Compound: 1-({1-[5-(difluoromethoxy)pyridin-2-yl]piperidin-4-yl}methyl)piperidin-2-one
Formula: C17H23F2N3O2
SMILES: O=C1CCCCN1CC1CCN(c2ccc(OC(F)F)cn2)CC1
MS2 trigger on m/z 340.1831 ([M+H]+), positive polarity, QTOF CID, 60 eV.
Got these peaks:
high (30-100%):
173.053 [C7H7F2N2O+], 144.026 [C6H4F2NO+], 123.056 [C6H7N2O+], 84.081 [C5H10N+]
mid (5-30%):
241.115 [C12H15F2N2O+], 211.069 [C10H9F2N2O+], 187.069 [C8H9F2N2O+], 185.053 [C8H7F2N2O+]
CCS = 175.3
